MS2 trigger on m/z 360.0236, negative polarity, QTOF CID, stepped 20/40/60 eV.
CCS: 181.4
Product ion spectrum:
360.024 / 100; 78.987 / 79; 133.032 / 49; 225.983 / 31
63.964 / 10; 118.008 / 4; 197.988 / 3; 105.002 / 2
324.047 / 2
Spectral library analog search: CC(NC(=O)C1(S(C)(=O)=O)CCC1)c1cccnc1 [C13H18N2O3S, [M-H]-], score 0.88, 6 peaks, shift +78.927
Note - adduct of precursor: [M-H]-
Chemical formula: C15H17Cl2NO3S
What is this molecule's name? N-[(1R,2S)-2-(2,4-dichlorophenyl)cyclopropyl]-1-methanesulfonylcyclobutane-1-carboxamide
Structure, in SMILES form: CS(=O)(=O)C1(C(=O)NC2CC2c2ccc(Cl)cc2Cl)CCC1
